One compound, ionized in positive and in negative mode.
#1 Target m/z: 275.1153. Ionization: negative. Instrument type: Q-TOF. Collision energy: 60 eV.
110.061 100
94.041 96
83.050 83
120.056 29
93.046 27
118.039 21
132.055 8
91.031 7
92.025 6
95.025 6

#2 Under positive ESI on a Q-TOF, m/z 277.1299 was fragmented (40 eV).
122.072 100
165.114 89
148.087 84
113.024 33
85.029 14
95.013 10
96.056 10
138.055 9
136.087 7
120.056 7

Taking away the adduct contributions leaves 276.1226 from 275.1153 as [M-H]-, 276.1226 from 277.1299 as [M+H]+.
Candidate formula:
C13H16N4O3
Major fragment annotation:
from the [M+H]+ precursor, 165.114 C8H13N4+; 148.087 C8H10N3+; 122.072 C6H8N3+; 113.024 C5H5O3+; 85.029 C4H5O2+
Write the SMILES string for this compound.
O=C(O)C1CC1C(=O)N1CCN(c2cccnn2)CC1
Record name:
2-[4-(pyridazin-3-yl)piperazine-1-carbonyl]cyclopropane-1-carboxylic acid
